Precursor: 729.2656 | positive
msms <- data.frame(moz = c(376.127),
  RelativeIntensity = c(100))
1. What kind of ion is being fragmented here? [2M+Na]+
2. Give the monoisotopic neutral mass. 353.1376
3. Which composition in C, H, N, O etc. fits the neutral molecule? C19H19N3O4
4. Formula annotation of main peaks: 376.127 C19H19N3NaO4+
5. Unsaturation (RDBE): 12
6. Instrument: Bruker timsTOF Pro 2
7. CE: 20 eV
8. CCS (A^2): 255.4
